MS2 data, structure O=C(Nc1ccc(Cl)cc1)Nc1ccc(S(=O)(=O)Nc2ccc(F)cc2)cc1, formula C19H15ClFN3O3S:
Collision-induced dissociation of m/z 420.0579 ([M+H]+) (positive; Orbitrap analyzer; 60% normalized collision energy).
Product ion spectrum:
128.0257 [49] / 110.0398 [53] <C6H5FN+>
93.0570 [100] <C6H7N+>
